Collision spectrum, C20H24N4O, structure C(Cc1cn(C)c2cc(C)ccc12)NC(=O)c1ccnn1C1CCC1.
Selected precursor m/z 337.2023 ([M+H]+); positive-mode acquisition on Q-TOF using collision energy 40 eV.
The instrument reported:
95.0248 21
156.0817 21
157.0891 206
169.0893 23
170.0963 28
171.1047 113
172.1129 999
182.0968 24
184.1129 215
185.1201 138
196.1126 42
197.1200 31
198.1279 40
226.1601 87
CCS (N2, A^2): 181.2
